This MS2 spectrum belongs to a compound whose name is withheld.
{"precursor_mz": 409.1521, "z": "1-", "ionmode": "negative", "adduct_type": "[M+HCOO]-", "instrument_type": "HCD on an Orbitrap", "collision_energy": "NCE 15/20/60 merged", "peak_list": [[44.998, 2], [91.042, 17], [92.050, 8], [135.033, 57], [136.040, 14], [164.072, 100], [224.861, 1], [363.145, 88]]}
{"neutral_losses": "CH2O2 (formic acid from the adduct) to 363.145", "formula": "C20H20N4O3", "smiles": "CCOC(=O)c1ccc(NC(=O)NCc2ccc(-n3cccn3)cc2)cc1"}
